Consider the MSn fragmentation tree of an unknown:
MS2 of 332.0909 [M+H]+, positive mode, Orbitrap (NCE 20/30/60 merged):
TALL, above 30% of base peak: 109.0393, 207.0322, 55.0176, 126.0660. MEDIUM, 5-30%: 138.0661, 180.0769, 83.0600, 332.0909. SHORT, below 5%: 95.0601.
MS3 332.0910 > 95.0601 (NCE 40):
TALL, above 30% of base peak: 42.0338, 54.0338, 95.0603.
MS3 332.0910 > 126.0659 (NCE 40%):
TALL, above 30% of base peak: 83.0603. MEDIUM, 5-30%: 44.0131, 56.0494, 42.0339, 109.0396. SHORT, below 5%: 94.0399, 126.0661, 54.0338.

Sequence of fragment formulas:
C15H15ClN5O2+ -(C10H7ClN2O)-> C5H8N3O+
Formula	C15H14ClN5O2
Smiles	Cn1nccc1C(=O)NCCc1nc(-c2cccc(Cl)c2)no1
